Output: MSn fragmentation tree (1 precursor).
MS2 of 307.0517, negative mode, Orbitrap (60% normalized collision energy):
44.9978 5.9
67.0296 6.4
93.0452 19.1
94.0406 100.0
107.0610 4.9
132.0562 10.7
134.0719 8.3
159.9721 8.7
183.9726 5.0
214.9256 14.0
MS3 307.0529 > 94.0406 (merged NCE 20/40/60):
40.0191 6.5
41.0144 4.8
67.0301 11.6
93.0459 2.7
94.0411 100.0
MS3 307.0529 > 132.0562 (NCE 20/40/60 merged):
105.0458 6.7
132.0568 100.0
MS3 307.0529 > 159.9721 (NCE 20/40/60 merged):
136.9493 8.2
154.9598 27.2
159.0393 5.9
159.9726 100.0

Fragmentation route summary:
C14H13Cl2N4- -(C10H9Cl2N)-> C4H4N3-
C14H13Cl2N4- -(C7H7Cl2N)-> C7H6N3-
C14H13Cl2N4- -(C8H9N3)-> C6H4Cl2N-
Q: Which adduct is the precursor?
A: [M-H]-
Q: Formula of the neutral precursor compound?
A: C14H14Cl2N4
Q: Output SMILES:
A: C1CC(Nc2cnccn2)CN1c1ccc(Cl)c(Cl)c1
